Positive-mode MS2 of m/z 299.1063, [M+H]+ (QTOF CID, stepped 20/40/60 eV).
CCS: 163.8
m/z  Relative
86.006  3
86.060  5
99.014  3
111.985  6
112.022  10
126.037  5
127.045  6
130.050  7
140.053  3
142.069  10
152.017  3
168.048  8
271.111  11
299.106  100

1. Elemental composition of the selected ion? C13H19N2O4S+
2. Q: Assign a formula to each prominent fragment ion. 271.111 C12H19N2O3S+; 168.048 C8H10NOS+; 142.069 C7H12NS+; 130.050 C5H8NO3+; 127.045 C6H9NS+; 126.037 C6H8NS+; 111.985 C4H2NOS+; 86.060 C4H8NO+
3. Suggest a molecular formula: C13H18N2O4S
4. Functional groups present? carboxylic acid; amide; morpholine; thiazole
5. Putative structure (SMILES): CC(C)(C)c1ncsc1C(=O)N1CCOC(C(=O)O)C1
